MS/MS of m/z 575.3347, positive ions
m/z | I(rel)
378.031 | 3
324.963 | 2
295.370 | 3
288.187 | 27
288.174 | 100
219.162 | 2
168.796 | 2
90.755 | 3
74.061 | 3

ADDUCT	[2M+H]+
FORMULA	C16H21N3O2
SMILES	Cc1cn2ccc(C(=O)NC3CCC(CO)CC3)cc2n1
INSTRUMENT	Bruker timsTOF Pro 2
COLLISION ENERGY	60 eV
CCS	249.8
